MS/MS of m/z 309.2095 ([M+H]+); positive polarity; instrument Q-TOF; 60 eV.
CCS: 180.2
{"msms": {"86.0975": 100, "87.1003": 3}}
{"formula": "C16H25FN4O", "fragments": "86.0975 C5H12N+", "smiles": "c1(CN2CCN(C(=O)CN(CC)CC)CC2)ccncc1F"}
